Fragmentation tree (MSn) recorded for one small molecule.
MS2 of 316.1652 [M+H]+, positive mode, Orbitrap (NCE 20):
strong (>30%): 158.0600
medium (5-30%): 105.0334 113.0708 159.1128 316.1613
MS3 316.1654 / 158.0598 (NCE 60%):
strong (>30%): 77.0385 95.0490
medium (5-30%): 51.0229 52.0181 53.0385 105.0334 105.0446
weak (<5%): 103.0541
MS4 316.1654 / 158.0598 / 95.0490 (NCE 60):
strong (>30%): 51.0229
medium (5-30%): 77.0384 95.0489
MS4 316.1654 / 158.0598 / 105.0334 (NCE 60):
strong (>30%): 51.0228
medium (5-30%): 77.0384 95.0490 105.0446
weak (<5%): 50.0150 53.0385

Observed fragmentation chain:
C17H22N3O3+, minus C7H14N2O2 gives C10H8NO+, minus C3H3N gives C7H5O+
1. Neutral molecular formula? C17H21N3O3
2. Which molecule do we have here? ETHYL 4-[(5-PHENYL-1,2-OXAZOL-4-YL)METHYL]PIPERAZINE-1-CARBOXYLATE
3. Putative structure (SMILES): CCOC(=O)N1CCN(Cc2cnoc2-c2ccccc2)CC1
